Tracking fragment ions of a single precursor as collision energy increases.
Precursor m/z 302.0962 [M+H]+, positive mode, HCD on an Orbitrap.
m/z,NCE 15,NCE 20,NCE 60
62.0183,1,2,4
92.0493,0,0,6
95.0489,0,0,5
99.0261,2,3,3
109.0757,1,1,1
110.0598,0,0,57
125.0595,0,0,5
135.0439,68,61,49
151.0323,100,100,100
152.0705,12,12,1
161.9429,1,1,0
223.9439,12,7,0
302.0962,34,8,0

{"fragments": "152.0705 C8H10NO2+; 151.0323 C7H7N2S+; 135.0439 C8H7O2+; 110.0598 C6H8NO+", "formula": "C15H15N3O2S", "smiles": "O(C)c1ccc(C(=O)NC(=S)Nc2ncccc2C)cc1"}
